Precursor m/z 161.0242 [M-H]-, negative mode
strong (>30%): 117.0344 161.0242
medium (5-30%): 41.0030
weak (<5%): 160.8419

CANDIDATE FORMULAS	C7H8F2S (0.0 ppm), C9H6O3 (-1.3 ppm), C4H7ClN4O (+3.9 ppm)
FORMULA	C9H6O3
RDBE	7
SMILES	O=c1cc(O)c2ccccc2o1
NAME	4-Hydroxycoumarin
INSTRUMENT	Orbitrap ID-X, MSn scans merged into one pseudo-MS2
COLLISION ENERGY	stepped or merged NCE 20/40/45/60
